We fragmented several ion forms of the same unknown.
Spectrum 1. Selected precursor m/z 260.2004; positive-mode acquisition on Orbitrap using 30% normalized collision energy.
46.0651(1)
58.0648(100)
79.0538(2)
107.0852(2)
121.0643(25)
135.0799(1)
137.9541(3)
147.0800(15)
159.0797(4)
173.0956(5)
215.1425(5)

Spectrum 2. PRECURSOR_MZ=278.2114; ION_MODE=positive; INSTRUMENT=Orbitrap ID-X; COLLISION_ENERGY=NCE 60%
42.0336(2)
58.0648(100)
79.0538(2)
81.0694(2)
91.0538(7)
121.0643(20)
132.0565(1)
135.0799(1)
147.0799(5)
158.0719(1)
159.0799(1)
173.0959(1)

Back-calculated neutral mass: 277.2037 from 260.2004 as [M+H-H2O]+; 277.2041 from 278.2114 as [M+H]+.
{"formula": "C17H27NO2", "fragments": "from the [M+H-H2O]+ precursor, 215.1425 C15H19O+; 173.0956 C12H13O+; 147.0800 C10H11O+; 121.0643 C8H9O+; 58.0648 C3H8N+", "class": "Benzenoids > Phenol ethers > Anisoles", "name": "venlafaxine", "smiles": "COc1ccc(C(CN(C)C)C2(O)CCCCC2)cc1"}
